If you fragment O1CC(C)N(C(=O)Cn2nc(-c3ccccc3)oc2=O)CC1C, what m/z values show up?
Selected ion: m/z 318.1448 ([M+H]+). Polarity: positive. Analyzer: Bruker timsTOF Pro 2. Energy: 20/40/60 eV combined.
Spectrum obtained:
Intense (30-100%) at m/z 104.050, 171.113, 274.155 [C15H20N3O2+], 318.145 [C16H20N3O4+].
Moderate (5-30%) at m/z 84.045 [C4H6NO+], 131.061 [C8H7N2+], 197.092, 300.135 [C16H18N3O3+].
CCS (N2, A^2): 175.8
